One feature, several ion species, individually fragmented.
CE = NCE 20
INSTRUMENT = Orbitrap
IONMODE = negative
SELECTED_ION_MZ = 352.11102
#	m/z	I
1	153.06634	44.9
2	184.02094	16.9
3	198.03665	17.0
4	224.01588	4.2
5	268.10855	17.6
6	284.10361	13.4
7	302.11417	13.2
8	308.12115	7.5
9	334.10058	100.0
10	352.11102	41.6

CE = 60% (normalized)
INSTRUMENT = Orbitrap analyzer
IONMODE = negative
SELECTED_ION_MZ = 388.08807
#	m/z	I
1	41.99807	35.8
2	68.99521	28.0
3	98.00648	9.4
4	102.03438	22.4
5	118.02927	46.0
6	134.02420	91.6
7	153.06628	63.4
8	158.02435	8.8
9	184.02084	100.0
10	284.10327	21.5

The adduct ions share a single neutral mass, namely 353.1183 from 352.11102 as [M-H]-; 353.1187 from 388.08807 as [M+Cl]-.
formula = C16H17F2N3O4
fragments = from the [M+Cl]- precursor, 153.06628 C7H9N2O2-; 134.02420 C7H4NO2-; 118.02927 C7H4NO-; 102.03438 C7H4N-; 41.99807 CNO-
smiles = NC(=O)C1(NC(=O)CN2C(=O)C(F)(F)Oc3ccccc32)CCCC1
